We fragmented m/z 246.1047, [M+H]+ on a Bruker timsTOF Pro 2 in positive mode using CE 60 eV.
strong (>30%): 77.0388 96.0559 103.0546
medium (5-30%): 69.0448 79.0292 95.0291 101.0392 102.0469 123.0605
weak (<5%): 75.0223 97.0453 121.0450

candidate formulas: C5H14ClF2N7 (+2.8 ppm), C13H12FN3O (+4.0 ppm), C13H15N3S (-5.1 ppm); 13 CHNOPSFCl formulas within 10 ppm
formula: C13H12FN3O
fragments: 123.0605 C8H8F+, 103.0546 C8H7+, 96.0559 C4H6N3+, 79.0292 C4H3N2+, 77.0388 C6H5+
diagnostic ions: 77.0388 = phenyl
name: 2-(2-fluorophenyl)-N-(pyrazin-2-yl)propanamide
smiles: CC(C(=O)Nc1cnccn1)c1ccccc1F
